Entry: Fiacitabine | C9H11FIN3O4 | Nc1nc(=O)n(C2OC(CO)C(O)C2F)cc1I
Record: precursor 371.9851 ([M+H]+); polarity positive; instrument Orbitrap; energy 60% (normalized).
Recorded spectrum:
S (30-100%) at m/z 111.0424 [C4H5N3O+]	237.9475 [C4H5IN3O+].
M (5-30%) at m/z 43.0289	45.0333 [C2H5O+]	46.0286	68.0366	73.0280 [C3H5O2+]	194.9414 [C3H4IN2+]	220.9209 [C4H2IN2O+].
W (0-5%) at m/z 44.0367	63.0238 [C2H4FO+]	69.0332 [C4H5O+]	70.0158	84.0315	126.0295	219.9370 [C4H3IN3+].
